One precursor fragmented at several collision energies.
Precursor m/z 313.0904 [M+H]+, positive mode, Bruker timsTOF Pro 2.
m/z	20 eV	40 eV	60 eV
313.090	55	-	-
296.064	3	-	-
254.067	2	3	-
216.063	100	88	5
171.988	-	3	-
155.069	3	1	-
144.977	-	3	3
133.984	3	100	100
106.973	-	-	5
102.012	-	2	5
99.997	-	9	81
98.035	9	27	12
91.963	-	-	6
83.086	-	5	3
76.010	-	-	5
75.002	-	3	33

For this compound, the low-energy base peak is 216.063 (C8H14N3S2+) and the high-energy base peak is 133.984 (C2H4N3S2+).
Based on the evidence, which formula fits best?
C11H16N6OS2
Structure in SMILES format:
Nc1nnc(CSc2nnc(NC3CCCCC3)s2)o1
